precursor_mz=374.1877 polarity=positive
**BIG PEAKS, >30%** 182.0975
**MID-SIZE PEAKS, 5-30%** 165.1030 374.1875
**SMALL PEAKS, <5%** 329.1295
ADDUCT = [M+H]+
FORMULA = C23H23N3O2
NEUTRAL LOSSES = C2H7N (dimethylamine or ethylamine) to 329.1295
SMILES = CCNC(=O)c1cccc(NC(=O)CNc2ccccc2-c2ccccc2)c1
INSTRUMENT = Bruker timsTOF Pro 2
COLLISION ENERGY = 20 eV
CCS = 193.6
